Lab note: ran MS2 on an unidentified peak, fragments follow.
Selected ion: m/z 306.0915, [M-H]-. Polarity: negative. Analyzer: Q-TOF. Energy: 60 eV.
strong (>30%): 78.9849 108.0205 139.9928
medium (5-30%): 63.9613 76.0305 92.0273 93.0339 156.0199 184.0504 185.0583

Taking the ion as [M-H]-, the neutral mass is 306.0915 + 1.0073 = 307.0988 Da.
Entry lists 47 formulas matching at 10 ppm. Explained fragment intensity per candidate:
C13H19ClFNO4 +0.4 ppm, 95%
C14H17N3O3S -0.9 ppm, 100%
C10H21F3NO2PS +1.6 ppm, 96%
C8H18N7O2PS +2.4 ppm, 96%
C14H14FN3O4 +6.3 ppm, 95%
Fragment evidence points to C14H17N3O3S; deviation -0.9 ppm, 8 rings plus double bonds.
Assigned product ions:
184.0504 C10H6N3O-, loss of C4H10O2S
108.0205 C4H2N3O-, loss of C10H14O2S
78.9849 CH3O2S-, loss of C13H13N3O
76.0305 C6H4-, loss of C8H12N3O3S
63.9613 O2S-, loss of C14H16N3O
Likely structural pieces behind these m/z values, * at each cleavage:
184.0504 *c1ccc(C(=O)Nc2ccn(*)n2)cc1
108.0205 *C(=O)Nc1ccn(*)n1
78.9849 *S(C)(=O)=O
76.0305 *c1ccc(*)cc1
What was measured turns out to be CC(C)n1ccc(NC(=O)c2ccc(S(C)(=O)=O)cc2)n1, i.e. C14H17N3O3S.
